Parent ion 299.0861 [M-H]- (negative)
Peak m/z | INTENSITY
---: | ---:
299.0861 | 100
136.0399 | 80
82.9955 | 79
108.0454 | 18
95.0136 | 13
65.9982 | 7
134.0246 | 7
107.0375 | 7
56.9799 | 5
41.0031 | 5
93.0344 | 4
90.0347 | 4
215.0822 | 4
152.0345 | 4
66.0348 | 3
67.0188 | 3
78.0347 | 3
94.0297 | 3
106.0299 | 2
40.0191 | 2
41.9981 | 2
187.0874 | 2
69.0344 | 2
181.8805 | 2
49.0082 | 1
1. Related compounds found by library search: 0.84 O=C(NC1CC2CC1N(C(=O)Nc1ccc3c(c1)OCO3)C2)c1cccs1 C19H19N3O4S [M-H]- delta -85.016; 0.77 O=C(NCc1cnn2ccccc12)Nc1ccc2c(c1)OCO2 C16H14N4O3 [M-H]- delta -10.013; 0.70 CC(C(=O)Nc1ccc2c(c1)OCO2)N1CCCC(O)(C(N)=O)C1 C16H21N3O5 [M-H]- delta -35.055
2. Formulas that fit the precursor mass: C16H16N2O2S (+0.4 ppm), C8H18ClFN6OS (-0.5 ppm), C16H13F5 (-1.2 ppm), C8H20N4O4S2 (+2.6 ppm); 22 CHNOPSFCl formulas within 5 ppm
3. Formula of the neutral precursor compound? C16H16N2O2S
4. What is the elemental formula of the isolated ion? C16H15N2O2S-
5. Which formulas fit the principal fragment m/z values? 215.0822 C12H11N2O2-; 82.9955 C4H3S-; 67.0188 C4H3O-; 66.0348 C4H4N-; 41.0031 C2HO-
6. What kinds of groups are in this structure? amide; lactam; benzene ring; thiophene
7. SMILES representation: Cc1cc(NC(=O)c2ccsc2)ccc1N1CCCC1=O
8. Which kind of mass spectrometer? Orbitrap ID-X, MSn scans merged into one pseudo-MS2
9. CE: NCE 20/40/45/60 merged
